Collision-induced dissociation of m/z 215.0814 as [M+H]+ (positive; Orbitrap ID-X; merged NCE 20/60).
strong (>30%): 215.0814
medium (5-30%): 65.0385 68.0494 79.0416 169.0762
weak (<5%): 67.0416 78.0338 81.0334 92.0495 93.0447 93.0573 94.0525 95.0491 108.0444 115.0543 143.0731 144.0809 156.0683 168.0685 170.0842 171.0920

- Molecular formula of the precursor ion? C12H11N2O2+
- Mass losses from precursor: CH2O2 (formic acid (or H2O + CO)) to 169.0762
- Neutral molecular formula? C12H10N2O2
- Proposed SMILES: O=C(O)c1ccc(Nc2cccnc2)cc1
